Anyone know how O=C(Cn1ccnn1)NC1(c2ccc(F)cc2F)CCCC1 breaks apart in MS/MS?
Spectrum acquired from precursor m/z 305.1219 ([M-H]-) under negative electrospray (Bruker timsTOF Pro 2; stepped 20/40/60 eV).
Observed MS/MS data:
79.0305 7
93.0149 13 C6H2F-
107.0368 100 C4H3N4-
113.0201 5 C6H3F2-
175.0565 7
177.0725 81
285.1164 9 C15H14FN4O-
